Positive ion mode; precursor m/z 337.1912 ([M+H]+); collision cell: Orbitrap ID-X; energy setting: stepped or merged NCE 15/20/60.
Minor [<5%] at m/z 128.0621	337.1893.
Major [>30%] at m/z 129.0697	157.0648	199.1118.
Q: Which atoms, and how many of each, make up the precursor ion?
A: C21H25N2O2+
Q: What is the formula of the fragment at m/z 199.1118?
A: C14H15O+
Q: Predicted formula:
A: C21H24N2O2
Q: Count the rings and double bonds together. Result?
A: 11
Q: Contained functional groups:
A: secondary amine; benzene ring; pyridine
Q: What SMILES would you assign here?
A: CC(C)Oc1ccc2ccccc2c1CNCCOc1ccccn1
